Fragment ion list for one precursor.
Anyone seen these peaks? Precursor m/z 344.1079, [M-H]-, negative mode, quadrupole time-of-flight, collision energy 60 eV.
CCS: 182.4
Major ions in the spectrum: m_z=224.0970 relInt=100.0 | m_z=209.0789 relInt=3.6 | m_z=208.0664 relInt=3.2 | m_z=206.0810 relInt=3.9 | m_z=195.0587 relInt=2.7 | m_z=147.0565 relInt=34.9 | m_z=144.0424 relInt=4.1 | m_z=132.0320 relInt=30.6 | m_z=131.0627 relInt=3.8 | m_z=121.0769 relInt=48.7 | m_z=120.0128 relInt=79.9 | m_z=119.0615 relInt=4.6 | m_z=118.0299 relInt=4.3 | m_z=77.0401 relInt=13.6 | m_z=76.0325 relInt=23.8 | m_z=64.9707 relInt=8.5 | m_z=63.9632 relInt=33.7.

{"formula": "C17H19N3O3S", "name": "3-(cyclopropylsulfamoyl)-N-(3-ethylpyridin-4-yl)benzamide", "smiles": "S(=O)(=O)(NC1CC1)c1cccc(C(=O)Nc2ccncc2CC)c1"}
